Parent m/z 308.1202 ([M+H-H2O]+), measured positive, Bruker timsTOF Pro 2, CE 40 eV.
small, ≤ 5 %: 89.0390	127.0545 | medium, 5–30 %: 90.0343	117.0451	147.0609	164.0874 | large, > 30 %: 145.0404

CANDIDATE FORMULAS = C20H20ClNO (+0.4 ppm), C19H20NO2P (+1.0 ppm), C18H16FN3O2 (+2.6 ppm), C11H21F2N5S2 (+8.7 ppm); 48 CHNOPSFCl formulas within 10 ppm
FORMULA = C18H16FN3O2
SMILES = C(=O)(c1n[nH]c2ccccc12)N1CC(O)CC1c1ccc(F)cc1
